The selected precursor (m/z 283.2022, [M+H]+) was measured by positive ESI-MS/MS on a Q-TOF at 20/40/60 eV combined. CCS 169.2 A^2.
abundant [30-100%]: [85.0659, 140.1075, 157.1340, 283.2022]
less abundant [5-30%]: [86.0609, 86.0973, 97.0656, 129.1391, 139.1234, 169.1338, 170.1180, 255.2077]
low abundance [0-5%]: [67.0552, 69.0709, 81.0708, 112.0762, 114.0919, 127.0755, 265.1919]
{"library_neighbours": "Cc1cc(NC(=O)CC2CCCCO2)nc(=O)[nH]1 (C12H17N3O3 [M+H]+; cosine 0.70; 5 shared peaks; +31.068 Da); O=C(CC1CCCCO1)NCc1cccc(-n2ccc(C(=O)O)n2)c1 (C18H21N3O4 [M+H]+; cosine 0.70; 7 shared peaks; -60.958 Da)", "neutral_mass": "282.1943", "formula": "C15H26N2O3", "fragments": "157.1340 C8H17N2O+; 140.1075 C8H14NO+; 85.0659 C5H9O+", "smiles": "CCCC1(C)C(=O)NCCN1C(=O)CC1CCCCO1"}
